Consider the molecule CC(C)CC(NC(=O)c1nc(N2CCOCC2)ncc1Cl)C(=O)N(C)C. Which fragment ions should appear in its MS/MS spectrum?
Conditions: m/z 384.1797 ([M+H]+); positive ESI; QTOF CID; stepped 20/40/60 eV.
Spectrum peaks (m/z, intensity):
127.006: 28 | 154.017: 12 C6H5ClN3+ | 198.044: 100 C8H9ClN3O+ | 293.117: 9 C14H18ClN4O+ | 311.128: 90 C14H20ClN4O2+ | 339.122: 15 C15H20ClN4O3+
